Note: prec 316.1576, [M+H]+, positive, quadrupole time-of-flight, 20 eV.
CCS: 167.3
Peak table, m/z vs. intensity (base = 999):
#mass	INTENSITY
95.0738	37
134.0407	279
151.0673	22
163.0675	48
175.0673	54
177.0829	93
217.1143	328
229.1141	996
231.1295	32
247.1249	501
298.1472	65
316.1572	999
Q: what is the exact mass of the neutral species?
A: 315.1495
Q: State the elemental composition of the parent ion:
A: C16H19FN5O+
Q: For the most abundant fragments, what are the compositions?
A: 247.1249 C14H16FN2O+; 229.1141 C14H14FN2+; 217.1143 C13H14FN2+
Q: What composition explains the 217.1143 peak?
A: C13H14FN2+
Q: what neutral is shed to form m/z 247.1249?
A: C2H3N3
Q: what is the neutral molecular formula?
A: C16H18FN5O
Q: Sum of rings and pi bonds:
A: 10
Q: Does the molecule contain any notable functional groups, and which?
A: alcohol; tertiary amine; nitrile; benzene ring; piperidine; aryl fluoride
Q: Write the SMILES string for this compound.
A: N#Cc1cc(F)ccc1CN1CCCC(O)(Cn2ccnn2)C1
